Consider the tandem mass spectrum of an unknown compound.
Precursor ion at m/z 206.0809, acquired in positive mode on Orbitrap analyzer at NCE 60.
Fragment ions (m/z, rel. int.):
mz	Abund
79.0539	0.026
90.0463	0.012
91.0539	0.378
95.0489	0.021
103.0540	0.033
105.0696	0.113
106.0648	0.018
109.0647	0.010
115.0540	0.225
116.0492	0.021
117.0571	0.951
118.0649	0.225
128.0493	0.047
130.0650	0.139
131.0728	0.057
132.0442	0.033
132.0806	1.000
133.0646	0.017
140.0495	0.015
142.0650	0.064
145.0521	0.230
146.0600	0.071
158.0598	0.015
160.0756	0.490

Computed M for [M+H]+: 206.0809 - 1.0073 = 205.0736
4 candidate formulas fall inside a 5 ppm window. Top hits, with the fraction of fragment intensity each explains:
C9H13F2NS -0.3 ppm, 13%
C11H11NO3 -1.3 ppm, 100%
C6H12ClN5O +2.9 ppm, 8%
C5H12N5O2P +3.7 ppm, 72%
C5H12N5O2P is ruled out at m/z 160.0756, a fragment that C11H11NO3 explains as C10H10NO+.
Going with C11H11NO3 here - most fragments fit it, -1.3 ppm off, RDBE 7.
Main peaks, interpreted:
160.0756 C10H10NO+, loss of formic acid (or H2O + CO) (CH2O2)
145.0521 C9H7NO+, loss of C2H5O2
132.0806 C9H10N+, loss of C2H2O3
117.0571 C8H7N+, loss of C3H5O3
91.0539 C7H7+, loss of C4H5NO3; benzyl/tropylium
Portions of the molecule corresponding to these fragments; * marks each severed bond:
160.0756 *C1CC(=O)N(C)c2ccccc21
145.0521 *C1CC(=O)N(*)c2ccccc21
This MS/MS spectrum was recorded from CN1C(=O)CC(C(=O)O)c2ccccc21, which has the formula C11H11NO3.
